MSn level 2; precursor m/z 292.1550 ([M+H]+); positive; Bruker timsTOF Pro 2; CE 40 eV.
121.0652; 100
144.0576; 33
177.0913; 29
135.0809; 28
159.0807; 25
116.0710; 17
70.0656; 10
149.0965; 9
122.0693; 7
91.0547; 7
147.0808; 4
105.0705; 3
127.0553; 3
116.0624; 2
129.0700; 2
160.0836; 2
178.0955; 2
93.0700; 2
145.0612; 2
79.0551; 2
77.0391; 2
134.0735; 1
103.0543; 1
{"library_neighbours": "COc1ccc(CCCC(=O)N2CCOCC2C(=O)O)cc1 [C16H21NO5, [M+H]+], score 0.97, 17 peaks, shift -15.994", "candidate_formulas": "C16H21NO4 (+2.3 ppm), C17H22FNS (+7.0 ppm), C7H20F3N7S (+8.3 ppm); 17 CHNOPSFCl formulas within 10 ppm", "formula": "C16H21NO4", "fragments": "177.0913 C11H13O2+, 159.0807 C11H11O+, 144.0576 C10H8O+, 135.0809 C9H11O+, 121.0652 C8H9O+", "groups": "carboxylic acid; amide; methoxy; benzene ring; pyrrolidine", "smiles": "COc1ccc(CCCC(=O)N2CCCC2C(=O)O)cc1"}
